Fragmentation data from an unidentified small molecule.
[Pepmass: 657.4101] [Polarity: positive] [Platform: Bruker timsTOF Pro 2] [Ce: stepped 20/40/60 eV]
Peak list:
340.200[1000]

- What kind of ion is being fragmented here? [2M+Na]+
- What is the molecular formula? C18H27N3O2
- Tentative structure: CN(C)c1cccc(CNC(=O)CN2CCCCCCC2=O)c1
